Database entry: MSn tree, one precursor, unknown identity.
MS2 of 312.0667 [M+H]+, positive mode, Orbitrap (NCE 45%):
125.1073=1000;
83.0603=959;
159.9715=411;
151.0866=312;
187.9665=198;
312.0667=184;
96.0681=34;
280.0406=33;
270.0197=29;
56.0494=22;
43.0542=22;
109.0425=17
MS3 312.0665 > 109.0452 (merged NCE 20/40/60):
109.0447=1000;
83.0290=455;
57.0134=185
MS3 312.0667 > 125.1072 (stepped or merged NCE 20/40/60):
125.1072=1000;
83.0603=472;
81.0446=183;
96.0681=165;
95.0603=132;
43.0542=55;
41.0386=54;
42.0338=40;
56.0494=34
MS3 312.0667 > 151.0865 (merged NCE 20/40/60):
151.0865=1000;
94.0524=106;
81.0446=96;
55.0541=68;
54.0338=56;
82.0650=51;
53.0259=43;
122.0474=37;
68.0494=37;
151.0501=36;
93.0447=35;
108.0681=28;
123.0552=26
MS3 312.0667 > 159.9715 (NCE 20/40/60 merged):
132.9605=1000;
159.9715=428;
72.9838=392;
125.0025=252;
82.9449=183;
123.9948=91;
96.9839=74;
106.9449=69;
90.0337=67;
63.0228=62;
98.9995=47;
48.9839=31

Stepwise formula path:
C14H16Cl2N3O+ -(C7H3Cl2NO)-> C7H13N2+
C14H16Cl2N3O+ -(C6H5Cl2N)-> C8H11N2O+
C14H16Cl2N3O+ -(C8H12N2O)-> C6H4Cl2N+
- Best-fit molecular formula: C14H15Cl2N3O
- Name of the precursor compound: N-(2,3-dichlorophenyl)-2-methyl-5-propylpyrazole-3-carboxamide
- SMILES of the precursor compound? CCCc1cc(C(=O)Nc2cccc(Cl)c2Cl)n(C)n1
